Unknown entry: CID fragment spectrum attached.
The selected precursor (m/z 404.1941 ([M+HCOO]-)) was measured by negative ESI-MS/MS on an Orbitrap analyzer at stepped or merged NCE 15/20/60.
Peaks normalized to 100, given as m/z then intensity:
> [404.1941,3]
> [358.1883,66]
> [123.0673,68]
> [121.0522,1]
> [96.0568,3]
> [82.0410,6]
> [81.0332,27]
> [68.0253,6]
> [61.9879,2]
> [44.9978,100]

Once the [M+HCOO]- adduct is accounted for, M = 404.1941 - 44.9982 = 359.1959 Da.
Note: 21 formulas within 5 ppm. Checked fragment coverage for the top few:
C18H25N5O3 +0.4 ppm, 100%
C15H26FN5O4 -2.7 ppm, 100%
C13H26ClN9O +2.8 ppm, 100%
C12H26N9O2P +3.3 ppm, 100%
Rather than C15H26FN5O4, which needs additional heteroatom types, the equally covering C18H25N5O3 is selected (+0.4 ppm, RDBE 9).
Identify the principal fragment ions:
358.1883 C18H24N5O3-, loss of formic acid from the adduct (CH2O2)
123.0673 C5H7N4-, loss of C14H19NO5
82.0410 C3H4N3-, loss of C16H22N2O5
81.0332 C3H3N3-, loss of C16H23N2O5
68.0253 C2H2N3-, loss of C17H24N2O5
Bond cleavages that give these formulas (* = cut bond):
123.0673 *N1CCn2cnnc2C1
68.0253 *c1nncn1*
The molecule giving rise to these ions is COc1ccc(CC(C)CNC(=O)N2CCn3cnnc3C2)cc1OC (C18H25N5O3).
